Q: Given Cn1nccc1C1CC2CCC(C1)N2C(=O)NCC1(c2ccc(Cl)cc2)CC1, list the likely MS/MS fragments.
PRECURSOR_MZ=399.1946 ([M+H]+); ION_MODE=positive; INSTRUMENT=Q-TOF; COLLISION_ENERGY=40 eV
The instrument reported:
TALL (over 30%): [192.150 [C11H18N3+]]
MEDIUM (5 to 30%): [110.097 [C7H12N+]; 218.129 [C12H16N3O+]; 399.195 [C22H28ClN4O+]]
SHORT (up to 5%): [82.066 [C5H8N+]; 93.070 [C7H9+]]
CCS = 188.0
